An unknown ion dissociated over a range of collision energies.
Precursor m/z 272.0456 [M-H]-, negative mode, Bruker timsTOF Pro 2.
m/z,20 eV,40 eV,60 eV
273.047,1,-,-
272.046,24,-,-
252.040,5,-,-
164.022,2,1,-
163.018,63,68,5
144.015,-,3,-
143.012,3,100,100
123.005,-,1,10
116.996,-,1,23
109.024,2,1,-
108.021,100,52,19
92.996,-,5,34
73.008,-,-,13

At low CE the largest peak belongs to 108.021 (C4H2N3O-); by high CE, 143.012 (C7H2F3-) is largest.
{"formula": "C11H7F4N3O", "smiles": "O=C(Nc1cn[nH]c1)c1cccc(C(F)(F)F)c1F"}
